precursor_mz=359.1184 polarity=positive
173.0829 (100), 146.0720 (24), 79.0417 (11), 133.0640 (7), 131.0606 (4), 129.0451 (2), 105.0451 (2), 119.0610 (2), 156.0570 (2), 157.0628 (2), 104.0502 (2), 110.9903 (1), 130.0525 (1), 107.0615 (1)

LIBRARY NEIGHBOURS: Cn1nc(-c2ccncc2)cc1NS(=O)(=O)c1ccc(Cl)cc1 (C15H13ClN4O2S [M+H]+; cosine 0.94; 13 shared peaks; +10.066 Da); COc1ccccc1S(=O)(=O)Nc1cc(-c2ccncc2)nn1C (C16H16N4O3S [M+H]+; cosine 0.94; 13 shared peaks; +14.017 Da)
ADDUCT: [M+H]+
CANDIDATE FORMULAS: C11H24Cl2N6OS (+0.5 ppm), C17H18N4O3S (+3.2 ppm), C15H28Cl2O3S (-7.0 ppm); 103 CHNOPSFCl formulas within 10 ppm
FORMULA: C17H18N4O3S
RDBE: 11
NAME: 4-methoxy-2-methyl-N-[1-methyl-3-(pyridin-4-yl)-1H-pyrazol-5-yl]benzene-1-sulfonamide
SMILES: COc1ccc(S(=O)(=O)Nc2cc(-c3ccncc3)nn2C)c(C)c1
INSTRUMENT: Bruker timsTOF Pro 2
COLLISION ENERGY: 60 eV
CCS: 189.2
